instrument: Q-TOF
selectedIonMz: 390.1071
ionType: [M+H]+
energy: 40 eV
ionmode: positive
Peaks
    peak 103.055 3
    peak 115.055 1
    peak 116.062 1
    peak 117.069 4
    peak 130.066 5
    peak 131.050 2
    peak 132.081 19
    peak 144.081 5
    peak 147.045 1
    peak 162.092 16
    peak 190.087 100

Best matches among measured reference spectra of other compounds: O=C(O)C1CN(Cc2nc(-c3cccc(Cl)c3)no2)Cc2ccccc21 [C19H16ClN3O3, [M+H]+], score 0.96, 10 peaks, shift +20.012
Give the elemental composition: C19H14F3N3O3
Precursor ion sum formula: C19H15F3N3O3+
Structural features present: carboxylic acid; tertiary amine; benzene ring; aryl fluoride
Tentative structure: O=C(O)C1CN(Cc2nc(-c3cc(F)c(F)c(F)c3)no2)Cc2ccccc21
